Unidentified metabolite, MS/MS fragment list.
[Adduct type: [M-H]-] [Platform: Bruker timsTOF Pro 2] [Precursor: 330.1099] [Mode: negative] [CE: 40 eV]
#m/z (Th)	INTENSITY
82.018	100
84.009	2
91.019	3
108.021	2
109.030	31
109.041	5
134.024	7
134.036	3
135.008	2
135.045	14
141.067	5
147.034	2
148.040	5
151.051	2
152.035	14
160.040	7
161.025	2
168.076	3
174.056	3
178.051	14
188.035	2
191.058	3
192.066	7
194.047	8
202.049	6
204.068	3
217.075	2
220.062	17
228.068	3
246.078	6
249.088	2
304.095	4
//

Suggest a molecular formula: C16H17N3O5. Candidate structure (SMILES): C1COc2cccc(C(=O)NC3COCC3Oc3cn[nH]c3)c2O1.
